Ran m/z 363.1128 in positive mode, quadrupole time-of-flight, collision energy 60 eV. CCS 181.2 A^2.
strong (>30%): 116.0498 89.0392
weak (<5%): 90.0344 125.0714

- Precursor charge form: [M+H]+
- How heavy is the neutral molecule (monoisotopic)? 362.1049
- Formula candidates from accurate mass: C16H18N4O4S (+1.8 ppm), C9H18F3N6O4P (-6.6 ppm), C13H20Cl2N6O2 (+8.4 ppm); 113 CHNOPSFCl formulas within 10 ppm
- Deduce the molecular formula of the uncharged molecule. C16H18N4O4S
- What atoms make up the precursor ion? C16H19N4O4S+
- Anyone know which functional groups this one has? nitrile, sulfonamide, benzene ring, morpholine
- Putative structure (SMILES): CCc1nnc(C2CN(S(=O)(=O)Cc3cccc(C#N)c3)CCO2)o1
